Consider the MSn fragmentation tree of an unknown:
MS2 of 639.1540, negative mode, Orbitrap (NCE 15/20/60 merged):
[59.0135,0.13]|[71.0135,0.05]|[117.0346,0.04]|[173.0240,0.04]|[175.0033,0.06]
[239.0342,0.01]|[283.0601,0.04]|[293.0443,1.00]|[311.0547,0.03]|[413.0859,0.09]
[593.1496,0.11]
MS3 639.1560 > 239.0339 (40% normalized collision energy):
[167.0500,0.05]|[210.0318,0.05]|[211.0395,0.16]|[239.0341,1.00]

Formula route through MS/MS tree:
C28H31O17- -(C14H24O13)-> C14H7O4-
adduct: [M+HCOO]-
formula: C27H30O15
class: Flavonoids / Flavonoid glycosides
smiles: O=c1cc(-c2ccc(O)cc2)oc2c(C3OC(CO)C(O)C(O)C3O)c(O)c(C3OC(CO)C(O)C(O)C3O)c(O)c12
name: Vicenin 2
reported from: Passiflora incarnata, Citrus reticulata, Citrus deliciosa, Vicia faba and 81 more
